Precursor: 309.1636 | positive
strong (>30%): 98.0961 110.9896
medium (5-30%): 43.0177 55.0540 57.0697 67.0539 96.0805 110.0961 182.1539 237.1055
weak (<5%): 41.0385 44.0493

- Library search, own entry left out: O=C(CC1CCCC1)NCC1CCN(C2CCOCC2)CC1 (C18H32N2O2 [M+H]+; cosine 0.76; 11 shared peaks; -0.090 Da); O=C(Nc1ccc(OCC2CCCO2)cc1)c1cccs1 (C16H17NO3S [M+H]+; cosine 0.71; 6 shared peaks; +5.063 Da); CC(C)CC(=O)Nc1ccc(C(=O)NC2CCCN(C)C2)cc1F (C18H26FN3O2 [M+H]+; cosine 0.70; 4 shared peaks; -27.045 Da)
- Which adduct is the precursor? [M+H]+
- Possible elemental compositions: C16H21F5 (-0.1 ppm), C24H20 (-0.6 ppm), C16H24N2O2S (+1.5 ppm), C11H25ClN6S (+4.3 ppm), C15H29ClO2S (-4.4 ppm); 14 CHNOPSFCl formulas within 5 ppm
- Which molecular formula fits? C16H24N2O2S
- Detected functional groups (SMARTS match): amide; tertiary amine; piperidine; thiophene
- Which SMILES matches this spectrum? O=C(NCC1CCN(C2CCOCC2)CC1)c1cccs1
- Instrument: Orbitrap ID-X
- Collision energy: NCE 60
